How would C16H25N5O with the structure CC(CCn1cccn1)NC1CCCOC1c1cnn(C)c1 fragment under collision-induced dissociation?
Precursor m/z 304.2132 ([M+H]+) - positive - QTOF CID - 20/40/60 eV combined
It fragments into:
- MINOR (≤ 5 %): 81.046 [C4H5N2+]
- MODERATE (5–30 %): 109.077 [C6H9N2+] / 123.092 [C7H11N2+] / 137.072 [C7H9N2O+] / 140.119 [C7H14N3+] / 304.214 [C16H26N5O+]
- MAJOR (> 30 %): 95.061 [C5H7N2+] / 165.103 [C9H13N2O+]
CCS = 169.7
